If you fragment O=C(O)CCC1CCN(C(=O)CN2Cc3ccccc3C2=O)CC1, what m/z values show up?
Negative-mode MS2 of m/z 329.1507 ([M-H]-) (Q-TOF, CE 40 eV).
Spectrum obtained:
128.051: 13 [C9H6N-]; 144.046: 100 [C9H6NO-]; 146.064: 11 [C9H8NO-]; 156.104: 90 [C8H14NO2-]; 189.068: 13 [C10H9N2O2-]; 271.025: 5
